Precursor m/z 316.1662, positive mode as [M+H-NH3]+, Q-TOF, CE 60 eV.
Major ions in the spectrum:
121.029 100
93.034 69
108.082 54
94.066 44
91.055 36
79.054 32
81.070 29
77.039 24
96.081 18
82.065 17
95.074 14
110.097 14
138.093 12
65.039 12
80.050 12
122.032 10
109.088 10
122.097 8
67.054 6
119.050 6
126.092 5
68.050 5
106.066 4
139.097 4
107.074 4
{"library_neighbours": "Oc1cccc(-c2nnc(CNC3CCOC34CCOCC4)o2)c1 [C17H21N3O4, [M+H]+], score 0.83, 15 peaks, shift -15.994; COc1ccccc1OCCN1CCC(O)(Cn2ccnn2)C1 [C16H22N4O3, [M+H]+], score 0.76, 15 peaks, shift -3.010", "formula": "C17H24N4O3", "fragments": "121.029 C7H5O2+, 108.082 C7H10N+, 94.066 C6H8N+, 93.034 C6H5O+, 91.055 C7H7+, 81.070 C6H9+, 79.054 C6H7+, 77.039 C6H5+", "name": "1-[1-(2-hydroxy-6-methylpyridine-4-carbonyl)piperidin-4-yl]pyrrolidine-2-carboxamide", "smiles": "C(=O)(c1cc(C)nc(O)c1)N1CCC(N2CCCC2C(N)=O)CC1"}
